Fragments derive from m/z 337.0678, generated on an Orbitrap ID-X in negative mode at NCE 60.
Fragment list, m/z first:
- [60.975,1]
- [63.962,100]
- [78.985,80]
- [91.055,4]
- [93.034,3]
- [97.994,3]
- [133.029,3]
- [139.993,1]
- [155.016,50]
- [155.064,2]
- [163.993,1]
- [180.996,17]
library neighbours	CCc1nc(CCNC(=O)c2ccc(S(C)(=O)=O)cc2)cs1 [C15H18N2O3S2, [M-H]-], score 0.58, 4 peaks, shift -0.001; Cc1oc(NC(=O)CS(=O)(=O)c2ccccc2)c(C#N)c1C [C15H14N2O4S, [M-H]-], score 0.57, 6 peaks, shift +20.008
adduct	[M-H]-
neutral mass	338.0759
candidate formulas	C15H13ClF2N4O (+1.4 ppm), C17H19ClO3S (+2.2 ppm), C15H18N2O3S2 (-2.4 ppm), C8H20Cl2N4O6 (-2.7 ppm); 54 CHNOPSFCl formulas within 5 ppm
formula	C15H18N2O3S2
precursor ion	C15H17N2O3S2-
smiles	CC(C)(C)c1csc(NC(=O)CS(=O)(=O)c2ccccc2)n1
